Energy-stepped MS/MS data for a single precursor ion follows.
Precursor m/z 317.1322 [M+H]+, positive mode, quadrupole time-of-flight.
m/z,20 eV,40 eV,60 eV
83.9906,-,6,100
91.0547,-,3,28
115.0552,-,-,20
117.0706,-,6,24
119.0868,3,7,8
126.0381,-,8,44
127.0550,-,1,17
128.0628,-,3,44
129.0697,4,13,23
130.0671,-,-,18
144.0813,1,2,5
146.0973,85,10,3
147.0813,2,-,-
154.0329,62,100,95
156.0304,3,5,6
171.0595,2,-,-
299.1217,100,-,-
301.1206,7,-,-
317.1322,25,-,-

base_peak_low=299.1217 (C17H19N2OS+); base_peak_high=83.9906 (C3H2NS+)
1. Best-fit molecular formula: C17H20N2O2S
2. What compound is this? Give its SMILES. CC(C)c1nc(C(=O)N2CCc3ccccc3C2CO)cs1
3. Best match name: {2-[2-(propan-2-yl)-1,3-thiazole-4-carbonyl]-1,2,3,4-tetrahydroisoquinolin-1-yl}methanol
